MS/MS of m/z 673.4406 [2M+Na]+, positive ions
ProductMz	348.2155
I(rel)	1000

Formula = C18H31NO4
Instrument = Bruker timsTOF Pro 2
Collision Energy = stepped 20/40/60 eV
Ccs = 267.5
